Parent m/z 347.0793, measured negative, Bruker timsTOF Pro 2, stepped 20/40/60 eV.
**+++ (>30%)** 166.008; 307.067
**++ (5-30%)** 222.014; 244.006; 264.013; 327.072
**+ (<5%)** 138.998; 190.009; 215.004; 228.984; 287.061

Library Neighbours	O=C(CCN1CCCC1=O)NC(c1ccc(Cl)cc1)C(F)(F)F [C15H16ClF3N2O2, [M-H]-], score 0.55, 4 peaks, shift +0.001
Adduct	[M-H]-
Formula	C13H15F3N4O2S
Neutral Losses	FH (hydrogen fluoride) to 327.072
Rdbe	7
Groups	amide, pyrimidine, trifluoromethyl
Smiles	Cc1nsc2ncn(CC(=O)N(CC(F)(F)F)C(C)C)c(=O)c12
Name	2-{3-methyl-4-oxo-4H,5H-[1,2]thiazolo[5,4-d]pyrimidin-5-yl}-N-(propan-2-yl)-N-(2,2,2-trifluoroethyl)acetamide
